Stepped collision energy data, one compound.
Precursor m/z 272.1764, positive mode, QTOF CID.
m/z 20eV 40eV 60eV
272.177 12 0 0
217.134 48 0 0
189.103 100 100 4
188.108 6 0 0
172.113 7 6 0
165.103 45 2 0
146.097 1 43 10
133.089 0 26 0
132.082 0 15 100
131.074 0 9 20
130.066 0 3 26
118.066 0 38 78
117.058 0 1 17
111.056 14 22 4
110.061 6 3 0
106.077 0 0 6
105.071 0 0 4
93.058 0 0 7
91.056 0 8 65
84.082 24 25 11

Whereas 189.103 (C11H13N2O+) is the most intense fragment under gentle conditions, 132.082 (C9H10N+) prevails under harsh ones.
Precursor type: [M+H]+
Main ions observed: 217.134 C13H17N2O+; 189.103 C11H13N2O+; 165.103 C9H13N2O+; 146.097 C10H12N+; 133.089 C9H11N+; 132.082 C9H10N+; 131.074 C9H9N+; 130.066 C9H8N+
Give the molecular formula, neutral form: C16H21N3O
Give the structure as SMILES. C#CCNC(=O)N1CCC(Nc2cccc(C)c2)CC1
